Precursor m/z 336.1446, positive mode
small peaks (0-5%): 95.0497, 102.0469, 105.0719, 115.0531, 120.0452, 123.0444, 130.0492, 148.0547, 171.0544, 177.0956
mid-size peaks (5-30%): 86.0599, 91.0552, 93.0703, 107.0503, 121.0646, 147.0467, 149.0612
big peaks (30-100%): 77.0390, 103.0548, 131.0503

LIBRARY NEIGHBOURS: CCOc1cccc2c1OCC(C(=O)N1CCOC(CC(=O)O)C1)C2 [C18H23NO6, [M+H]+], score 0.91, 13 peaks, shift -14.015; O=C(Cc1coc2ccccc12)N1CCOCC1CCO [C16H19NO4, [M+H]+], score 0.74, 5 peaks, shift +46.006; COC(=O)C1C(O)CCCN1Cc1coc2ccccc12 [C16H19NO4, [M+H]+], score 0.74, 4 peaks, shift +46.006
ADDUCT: [M+H]+
FORMULA: C17H21NO6
FRAGMENTS: 149.0612 C9H9O2+; 131.0503 C9H7O+; 121.0646 C8H9O+; 107.0503 C7H7O+; 103.0548 C8H7+; 91.0552 C7H7+; 86.0599 C4H8NO+; 77.0390 C6H5+
DIAGNOSTIC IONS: 91.0552 = benzyl/tropylium; 77.0390 = phenyl
GROUPS: carboxylic acid; amide; benzene ring; morpholine
SMILES: CCOc1cccc2c1OCC(C(=O)N1CCOC(C(=O)O)C1)C2
NAME: 4-(8-ethoxy-3,4-dihydro-2H-1-benzopyran-3-carbonyl)morpholine-2-carboxylic acid
INSTRUMENT: Bruker timsTOF Pro 2
COLLISION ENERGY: 60 eV
CCS: 178.5
